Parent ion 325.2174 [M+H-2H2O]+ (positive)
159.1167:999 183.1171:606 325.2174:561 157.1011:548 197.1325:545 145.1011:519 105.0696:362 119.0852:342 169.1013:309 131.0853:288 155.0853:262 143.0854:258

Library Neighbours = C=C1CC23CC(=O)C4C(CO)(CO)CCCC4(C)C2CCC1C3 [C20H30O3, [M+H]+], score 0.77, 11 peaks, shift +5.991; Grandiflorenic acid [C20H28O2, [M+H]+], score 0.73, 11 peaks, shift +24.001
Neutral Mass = 360.2301
Formula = C22H32O4
Smiles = C(C=C1CC2CC(O)C(C=CC(O)C(C)CC#CC)C2C1)CCC(=O)O
Name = Iloprost
Instrument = Orbitrap ID-X
Collision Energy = NCE 30
